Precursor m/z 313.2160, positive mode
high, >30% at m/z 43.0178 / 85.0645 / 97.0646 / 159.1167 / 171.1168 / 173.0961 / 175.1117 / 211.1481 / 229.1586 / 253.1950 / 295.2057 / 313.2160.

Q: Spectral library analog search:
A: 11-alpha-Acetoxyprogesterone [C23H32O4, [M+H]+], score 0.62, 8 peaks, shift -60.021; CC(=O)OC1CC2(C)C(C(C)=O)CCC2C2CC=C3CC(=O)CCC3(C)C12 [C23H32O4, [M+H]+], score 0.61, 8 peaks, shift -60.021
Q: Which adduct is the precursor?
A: [M+H]+
Q: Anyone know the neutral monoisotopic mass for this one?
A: 312.2089
Q: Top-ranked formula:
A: C21H28O2
Q: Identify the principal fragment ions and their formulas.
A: 295.2057 C21H27O+; 253.1950 C19H25+; 211.1481 C16H19+; 173.0961 C12H13O+; 159.1167 C12H15+; 97.0646 C6H9O+; 85.0645 C5H9O+; 43.0178 C2H3O+
Q: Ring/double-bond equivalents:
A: 8
Q: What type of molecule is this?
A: Steroids and steroid derivatives / Pregnane steroids
Q: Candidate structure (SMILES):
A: CC(=O)C1CCC2C3C=CC4=CC(=O)CCC4(C)C3CCC12C
Q: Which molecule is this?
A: Pregna-4,6-diene-3,20-dione
Q: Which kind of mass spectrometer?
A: Orbitrap ID-X
Q: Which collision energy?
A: NCE 30%
